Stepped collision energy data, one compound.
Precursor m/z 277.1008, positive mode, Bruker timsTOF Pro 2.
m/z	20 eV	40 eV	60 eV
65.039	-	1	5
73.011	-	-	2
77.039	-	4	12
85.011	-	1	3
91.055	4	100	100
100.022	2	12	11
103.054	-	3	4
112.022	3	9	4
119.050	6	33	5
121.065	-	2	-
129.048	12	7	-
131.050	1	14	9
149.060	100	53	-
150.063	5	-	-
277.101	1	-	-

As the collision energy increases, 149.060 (C9H9O2+) gives way to 91.055 (C7H7+) as the dominant ion.
{"adduct": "[M+H]+", "fragments": "149.060 C9H9O2+; 131.050 C9H7O+; 129.048 C5H9N2S+; 119.050 C8H7O+; 100.022 C4H6NS+; 91.055 C7H7+; 77.039 C6H5+", "formula": "C14H16N2O2S", "smiles": "Cc1ncsc1CNC(C)c1cccc2c1OCO2"}
